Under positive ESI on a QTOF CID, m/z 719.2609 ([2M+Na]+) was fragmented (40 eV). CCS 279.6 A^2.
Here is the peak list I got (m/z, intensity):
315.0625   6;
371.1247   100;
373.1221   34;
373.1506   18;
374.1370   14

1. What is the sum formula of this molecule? C17H21ClN4O2
2. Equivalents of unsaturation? 9
